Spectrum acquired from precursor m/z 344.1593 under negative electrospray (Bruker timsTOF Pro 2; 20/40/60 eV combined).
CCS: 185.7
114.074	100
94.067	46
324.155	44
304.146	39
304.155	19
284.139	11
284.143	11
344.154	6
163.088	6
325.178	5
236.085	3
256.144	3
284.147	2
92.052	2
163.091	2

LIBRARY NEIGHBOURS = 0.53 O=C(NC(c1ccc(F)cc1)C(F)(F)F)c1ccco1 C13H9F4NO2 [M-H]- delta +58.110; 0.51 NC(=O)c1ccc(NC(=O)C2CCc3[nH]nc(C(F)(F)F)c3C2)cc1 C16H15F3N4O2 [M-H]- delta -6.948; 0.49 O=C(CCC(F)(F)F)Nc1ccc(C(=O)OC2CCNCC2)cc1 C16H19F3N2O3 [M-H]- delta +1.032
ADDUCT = [M-H]-
CANDIDATE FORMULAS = C16H22F3N3O2 (+0.5 ppm), C19H21F2N3O (+3.8 ppm), C11H23N9O2S (-8.6 ppm), C14H24FN5O2S (+9.0 ppm); 45 CHNOPSFCl formulas within 10 ppm
FORMULA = C16H22F3N3O2
FRAGMENTS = 324.155 C16H20F2N3O2-; 114.074 C6H9FN-; 94.067 C6H8N-
GROUPS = amide; pyridine; morpholine; trifluoromethyl
SMILES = C1CN(c2cncc(C(=O)NCC(CC)CC(F)(F)F)c2)CCO1
